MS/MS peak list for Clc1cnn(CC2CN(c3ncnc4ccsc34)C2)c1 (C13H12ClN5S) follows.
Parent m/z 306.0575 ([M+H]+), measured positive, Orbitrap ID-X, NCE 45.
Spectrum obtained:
164.0271 (100, C7H6N3S+), 204.0586 (41, C10H10N3S+), 155.0364 (16, C7H8ClN2+), 115.0052 (6, C4H4ClN2+), 306.0570 (5, C13H13ClN5S+), 137.0163 (3, C6H5N2S+), 152.0270 (2, C6H6N3S+), 187.0318 (2, C10H7N2S+)
